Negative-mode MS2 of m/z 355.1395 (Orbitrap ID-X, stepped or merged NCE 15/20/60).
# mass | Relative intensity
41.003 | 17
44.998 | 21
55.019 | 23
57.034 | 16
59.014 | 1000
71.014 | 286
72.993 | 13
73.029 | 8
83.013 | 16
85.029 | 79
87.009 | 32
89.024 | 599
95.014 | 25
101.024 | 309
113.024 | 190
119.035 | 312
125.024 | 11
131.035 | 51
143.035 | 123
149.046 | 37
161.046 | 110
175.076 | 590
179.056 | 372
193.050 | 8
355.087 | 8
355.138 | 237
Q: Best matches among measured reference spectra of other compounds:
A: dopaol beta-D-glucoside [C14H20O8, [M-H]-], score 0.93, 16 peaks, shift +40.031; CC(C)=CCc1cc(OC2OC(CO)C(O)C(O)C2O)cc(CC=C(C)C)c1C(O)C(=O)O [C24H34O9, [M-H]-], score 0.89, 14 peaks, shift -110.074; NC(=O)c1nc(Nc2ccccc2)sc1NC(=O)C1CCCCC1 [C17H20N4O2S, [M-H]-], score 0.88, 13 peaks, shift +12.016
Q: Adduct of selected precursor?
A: [M-H]-
Q: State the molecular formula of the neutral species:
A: C17H24O8
Q: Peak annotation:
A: 175.076 C11H11O2-, 89.024 C3H5O3-, 59.014 C2H3O2-
Q: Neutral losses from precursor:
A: C6H12O6 (a hexose) to 175.076
Q: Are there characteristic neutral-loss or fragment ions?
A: 113.024 = hexuronic-acid or hexose ring fragment, 59.014 = acetate or sugar cross-ring ion
Q: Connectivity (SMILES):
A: O=C(O)CC(CCc1ccccc1)OC1OC(CO)C(O)C(O)C1O
Q: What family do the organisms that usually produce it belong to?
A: Lamiaceae
